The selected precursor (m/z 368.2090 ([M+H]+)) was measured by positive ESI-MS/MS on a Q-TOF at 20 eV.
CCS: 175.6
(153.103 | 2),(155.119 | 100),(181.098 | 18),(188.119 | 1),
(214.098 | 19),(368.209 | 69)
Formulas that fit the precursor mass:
C20H25N5O2 (+2.4 ppm), C12H26F5N5O2 (+2.9 ppm), C16H33NO6S (-3.1 ppm), C14H30FN5O3S (-9.8 ppm); 35 CHNOPSFCl formulas within 10 ppm
So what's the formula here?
C20H25N5O2
Putative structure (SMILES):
CN1CC2C(CCCN2C(=O)NCCc2ccc(-n3cccn3)cc2)C1=O
